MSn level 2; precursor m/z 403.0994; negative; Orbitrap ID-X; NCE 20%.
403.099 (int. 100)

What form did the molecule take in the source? [M-H]-
Assigned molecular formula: C20H16N6O2S
